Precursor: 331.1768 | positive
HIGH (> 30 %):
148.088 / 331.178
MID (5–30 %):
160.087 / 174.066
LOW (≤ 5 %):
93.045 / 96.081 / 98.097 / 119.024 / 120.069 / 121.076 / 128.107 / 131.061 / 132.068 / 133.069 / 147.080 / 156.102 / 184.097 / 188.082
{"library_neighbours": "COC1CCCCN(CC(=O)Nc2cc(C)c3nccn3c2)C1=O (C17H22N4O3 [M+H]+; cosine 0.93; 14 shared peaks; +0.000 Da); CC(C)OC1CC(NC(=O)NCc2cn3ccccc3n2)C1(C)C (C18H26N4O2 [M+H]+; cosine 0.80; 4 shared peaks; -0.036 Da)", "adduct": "[M+H]+", "formula": "C17H22N4O3", "fragments": "174.066 C9H8N3O+; 160.087 C9H10N3+; 148.088 C8H10N3+", "smiles": "COC1CCCCN(CC(=O)Nc2ccc3nc(C)cn3c2)C1=O", "instrument": "Bruker timsTOF Pro 2", "collision_energy": "stepped 20/40/60 eV", "ccs": "184.2"}
